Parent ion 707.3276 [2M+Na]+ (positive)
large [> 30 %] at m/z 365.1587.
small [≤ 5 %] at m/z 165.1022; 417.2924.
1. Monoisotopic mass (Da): 342.1692
2. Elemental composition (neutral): C18H22N4O3
3. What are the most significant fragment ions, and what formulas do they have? 365.1587 C18H22N4NaO3+
4. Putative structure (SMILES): N1(C(=O)c2ccc(-n3cncn3)cc2C)CCCCC1CCC(=O)O
5. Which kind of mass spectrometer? Bruker timsTOF Pro 2
6. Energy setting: 60 eV
7. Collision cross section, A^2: 263.3
